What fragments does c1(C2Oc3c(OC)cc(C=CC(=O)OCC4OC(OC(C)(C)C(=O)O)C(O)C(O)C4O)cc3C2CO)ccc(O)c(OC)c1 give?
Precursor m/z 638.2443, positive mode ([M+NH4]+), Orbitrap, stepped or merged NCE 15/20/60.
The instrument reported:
137.0595	28
147.0438	17
201.0545	21
262.0626	11
277.0861	13
290.0578	19
305.0811	11
325.1071	40
337.1072	49
339.1142	15
355.1175	100
487.1599	14
